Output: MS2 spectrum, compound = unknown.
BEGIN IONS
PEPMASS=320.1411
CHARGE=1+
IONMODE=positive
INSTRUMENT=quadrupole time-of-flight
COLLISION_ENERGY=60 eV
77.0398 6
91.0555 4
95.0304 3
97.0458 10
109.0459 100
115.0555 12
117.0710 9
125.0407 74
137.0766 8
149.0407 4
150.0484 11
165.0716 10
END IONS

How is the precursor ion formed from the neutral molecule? [M+H]+
Anyone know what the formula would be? C16H18FN3O3
Give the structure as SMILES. Cc1noc(CCC(=O)NC2CCCOc3cc(F)ccc32)n1
